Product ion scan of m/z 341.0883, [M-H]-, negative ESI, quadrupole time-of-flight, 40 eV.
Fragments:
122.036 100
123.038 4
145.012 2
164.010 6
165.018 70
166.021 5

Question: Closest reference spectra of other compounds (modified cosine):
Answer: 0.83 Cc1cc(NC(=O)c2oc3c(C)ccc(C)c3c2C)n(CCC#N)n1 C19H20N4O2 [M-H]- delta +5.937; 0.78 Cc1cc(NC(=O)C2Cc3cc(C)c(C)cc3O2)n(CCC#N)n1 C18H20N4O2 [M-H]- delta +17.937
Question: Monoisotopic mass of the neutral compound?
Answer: 342.0951
Question: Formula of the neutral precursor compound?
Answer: C17H15FN4OS
Question: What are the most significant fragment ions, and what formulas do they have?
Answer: 165.018 C9H6FS-; 164.010 C9H5FS-; 122.036 C5H4N3O-
Question: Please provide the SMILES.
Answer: Cc1cc(NC(=O)c2sc3ccc(F)cc3c2C)n(CCC#N)n1
